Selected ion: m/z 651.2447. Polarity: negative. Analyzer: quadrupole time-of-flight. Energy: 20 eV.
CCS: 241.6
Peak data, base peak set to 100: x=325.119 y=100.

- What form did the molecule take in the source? [2M-H]-
- What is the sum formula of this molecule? C18H18N2O4
- Fragment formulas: 325.119 C18H17N2O4-
